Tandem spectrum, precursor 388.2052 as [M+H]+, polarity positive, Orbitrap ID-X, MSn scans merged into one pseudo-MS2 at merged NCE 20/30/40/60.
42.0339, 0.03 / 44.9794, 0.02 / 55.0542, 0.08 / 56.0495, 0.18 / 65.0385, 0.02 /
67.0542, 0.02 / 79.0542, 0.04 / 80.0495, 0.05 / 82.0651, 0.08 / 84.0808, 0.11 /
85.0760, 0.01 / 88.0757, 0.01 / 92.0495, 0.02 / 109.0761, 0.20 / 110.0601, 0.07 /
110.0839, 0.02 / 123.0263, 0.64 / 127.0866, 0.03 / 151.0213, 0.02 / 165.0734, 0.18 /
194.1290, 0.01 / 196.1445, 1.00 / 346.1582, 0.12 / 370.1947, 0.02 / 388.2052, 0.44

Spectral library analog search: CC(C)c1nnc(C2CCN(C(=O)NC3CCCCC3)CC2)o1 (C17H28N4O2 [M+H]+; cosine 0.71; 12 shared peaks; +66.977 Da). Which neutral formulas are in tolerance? C21H29N3O2S (-0.3 ppm), C19H31FNO4P (+1.2 ppm), C14H26FN9OS (+3.7 ppm); 35 CHNOPSFCl formulas within 5 ppm. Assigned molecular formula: C21H29N3O2S. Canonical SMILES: CC(C)Sc1ccc(CC(=O)N2CCC(c3nnc(C(C)C)o3)CC2)cc1.
